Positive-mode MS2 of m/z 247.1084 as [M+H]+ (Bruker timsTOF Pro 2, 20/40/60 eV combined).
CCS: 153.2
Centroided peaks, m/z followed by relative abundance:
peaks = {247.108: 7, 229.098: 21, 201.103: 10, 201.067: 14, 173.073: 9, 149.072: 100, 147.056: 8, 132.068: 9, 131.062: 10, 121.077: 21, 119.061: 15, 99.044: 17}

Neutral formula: C13H14N2O3. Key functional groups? amide; lactam; benzene ring. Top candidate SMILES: O=C1CN(C(=O)C2CCOC2)c2ccccc2N1.
